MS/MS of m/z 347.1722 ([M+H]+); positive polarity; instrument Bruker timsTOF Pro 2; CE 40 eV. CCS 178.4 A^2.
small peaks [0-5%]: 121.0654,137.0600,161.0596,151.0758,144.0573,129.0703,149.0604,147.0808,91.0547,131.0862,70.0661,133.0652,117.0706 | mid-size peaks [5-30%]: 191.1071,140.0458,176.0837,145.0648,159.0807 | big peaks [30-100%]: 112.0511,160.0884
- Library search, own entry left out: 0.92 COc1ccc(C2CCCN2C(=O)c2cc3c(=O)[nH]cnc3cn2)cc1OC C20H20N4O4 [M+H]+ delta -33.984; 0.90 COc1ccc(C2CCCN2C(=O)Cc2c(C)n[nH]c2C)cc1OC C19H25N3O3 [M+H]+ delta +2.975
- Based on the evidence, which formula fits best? C17H22N4O4
- Top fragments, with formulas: 191.1071 C12H15O2+, 161.0596 C10H9O2+, 159.0807 C11H11O+, 145.0648 C10H9O+, 140.0458 C5H6N3O2+, 137.0600 C8H9O2+, 121.0654 C8H9O+, 112.0511 C4H6N3O+
- Annotated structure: COc1ccc(C2CCCN2C(=O)Cn2cnn(C)c2=O)cc1OC
